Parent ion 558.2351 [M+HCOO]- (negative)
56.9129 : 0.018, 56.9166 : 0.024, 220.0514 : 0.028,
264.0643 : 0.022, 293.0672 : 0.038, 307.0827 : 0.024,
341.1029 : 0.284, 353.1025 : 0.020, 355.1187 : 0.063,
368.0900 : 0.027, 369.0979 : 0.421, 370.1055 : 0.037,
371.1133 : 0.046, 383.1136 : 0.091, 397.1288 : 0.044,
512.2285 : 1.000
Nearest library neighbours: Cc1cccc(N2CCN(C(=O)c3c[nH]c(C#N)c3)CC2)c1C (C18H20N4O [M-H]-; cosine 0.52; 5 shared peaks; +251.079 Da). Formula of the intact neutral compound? C29H31N5O4. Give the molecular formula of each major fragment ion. 512.2285 C29H30N5O4-, 397.1288 C23H17N4O3-, 383.1136 C22H15N4O3-, 371.1133 C21H15N4O3-, 369.0979 C21H13N4O3-. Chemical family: Anilides. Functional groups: amide, methoxy, tertiary amine, aniline nitrogen, benzene ring, morpholine, pyrimidine. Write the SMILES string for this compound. COc1cc2c(Nc3ccc(NC(=O)c4ccccc4)cc3)ncnc2cc1OCCCN1CCOCC1. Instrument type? Orbitrap ID-X. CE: merged NCE 15/20/60.
